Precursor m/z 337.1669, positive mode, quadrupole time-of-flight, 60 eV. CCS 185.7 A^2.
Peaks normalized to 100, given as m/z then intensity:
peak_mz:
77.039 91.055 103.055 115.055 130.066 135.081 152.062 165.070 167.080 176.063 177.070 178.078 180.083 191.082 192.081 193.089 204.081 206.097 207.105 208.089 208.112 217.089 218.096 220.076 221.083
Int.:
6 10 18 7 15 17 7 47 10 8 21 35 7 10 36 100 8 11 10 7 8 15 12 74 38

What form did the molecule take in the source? [M+H]+
Elemental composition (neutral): C19H20N4O2
What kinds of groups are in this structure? amide, methoxy, benzene ring
Report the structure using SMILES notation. COC(C)(C(=O)Nc1cccc(Cn2cncn2)c1)c1ccccc1
